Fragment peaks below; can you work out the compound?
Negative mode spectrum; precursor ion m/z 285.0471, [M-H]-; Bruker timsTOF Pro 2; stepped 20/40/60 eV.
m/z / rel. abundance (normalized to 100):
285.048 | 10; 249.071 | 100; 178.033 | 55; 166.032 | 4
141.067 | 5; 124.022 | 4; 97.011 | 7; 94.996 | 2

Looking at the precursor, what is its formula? C12H14ClN2O2S-. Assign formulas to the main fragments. 249.071 C12H13N2O2S-, 178.033 C9H8NOS-, 166.032 C8H8NOS-, 141.067 C6H9N2O2-, 97.011 C5H5S-. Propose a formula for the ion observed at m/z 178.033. C9H8NOS-. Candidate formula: C12H15ClN2O2S. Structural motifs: amide; lactam; thiophene; aryl chloride. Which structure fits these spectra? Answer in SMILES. O=C1CCC(C(=O)NCCc2ccc(Cl)s2)CN1.
